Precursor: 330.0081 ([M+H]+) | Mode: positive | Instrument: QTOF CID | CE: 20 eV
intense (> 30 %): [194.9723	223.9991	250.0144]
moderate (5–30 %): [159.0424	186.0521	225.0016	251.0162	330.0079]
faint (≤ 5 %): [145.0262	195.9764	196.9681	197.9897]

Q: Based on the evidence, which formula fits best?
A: C10H10F3NO4S2
Q: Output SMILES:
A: CS(=O)(=O)C1CN(S(=O)(=O)c2ccc(F)c(F)c2F)C1
